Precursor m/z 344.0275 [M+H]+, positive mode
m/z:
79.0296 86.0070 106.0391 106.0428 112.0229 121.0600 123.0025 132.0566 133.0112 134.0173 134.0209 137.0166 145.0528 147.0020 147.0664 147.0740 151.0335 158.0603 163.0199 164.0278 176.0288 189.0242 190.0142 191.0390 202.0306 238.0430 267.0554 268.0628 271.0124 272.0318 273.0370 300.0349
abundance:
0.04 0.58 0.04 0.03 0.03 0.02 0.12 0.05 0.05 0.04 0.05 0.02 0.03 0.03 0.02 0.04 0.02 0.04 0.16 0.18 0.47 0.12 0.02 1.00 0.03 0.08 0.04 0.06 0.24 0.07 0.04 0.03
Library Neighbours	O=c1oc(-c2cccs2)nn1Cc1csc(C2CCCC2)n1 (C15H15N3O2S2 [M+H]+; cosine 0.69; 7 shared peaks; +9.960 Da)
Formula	C14H9N5O2S2
Fragments	176.0288 C8H6N3S+, 164.0278 C7H6N3S+, 123.0025 C5H3N2S+, 86.0070 C3H4NS+, 79.0296 C4H3N2+
Groups	thiophene, thiazole, pyrimidine
Smiles	O=c1oc(-c2cccs2)nn1Cc1csc(-c2ncccn2)n1
Instrument	Bruker timsTOF Pro 2
Collision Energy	40 eV
Ccs	235.7
